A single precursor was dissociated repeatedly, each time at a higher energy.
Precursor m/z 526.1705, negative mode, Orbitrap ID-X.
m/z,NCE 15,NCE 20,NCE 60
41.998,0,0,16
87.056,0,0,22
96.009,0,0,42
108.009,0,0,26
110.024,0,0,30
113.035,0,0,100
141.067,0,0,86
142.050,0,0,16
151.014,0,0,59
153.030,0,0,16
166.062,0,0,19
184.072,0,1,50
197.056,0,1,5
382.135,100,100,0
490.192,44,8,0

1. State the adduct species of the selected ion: [M+Cl]-
2. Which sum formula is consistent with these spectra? C22H29N5O8
3. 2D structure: CCOC(=O)C=CC(=O)N(CC(N)=O)NC(=O)C(C)NC(=O)C(C)NC(=O)OCc1ccccc1
